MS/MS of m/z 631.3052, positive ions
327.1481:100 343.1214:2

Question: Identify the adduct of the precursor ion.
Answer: [2M+Na]+
Question: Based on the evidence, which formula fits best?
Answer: C20H20N2O
Question: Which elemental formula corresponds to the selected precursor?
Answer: C40H40N4NaO2+
Question: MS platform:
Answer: Bruker timsTOF Pro 2
Question: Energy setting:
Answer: 20/40/60 eV combined
Question: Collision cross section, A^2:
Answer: 244.6
